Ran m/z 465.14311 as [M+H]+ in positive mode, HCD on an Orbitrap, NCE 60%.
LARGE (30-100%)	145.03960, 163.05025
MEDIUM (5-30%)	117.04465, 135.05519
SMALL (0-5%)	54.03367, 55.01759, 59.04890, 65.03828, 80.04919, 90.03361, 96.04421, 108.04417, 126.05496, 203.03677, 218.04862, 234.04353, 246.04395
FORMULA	C23H21ClN6O3
FRAGMENTS	163.05025 C8H7N2O2+, 145.03960 C8H5N2O+, 135.05519 C7H7N2O+, 117.04465 C7H5N2+, 59.04890 C3H7O+
RDBE	16
SMILES	C(COC)Oc1nc(-c2ccc(Cl)nc2)nc2c1CN(C(=O)c1ncn3ccccc13)CC2
NAME	THPP-1
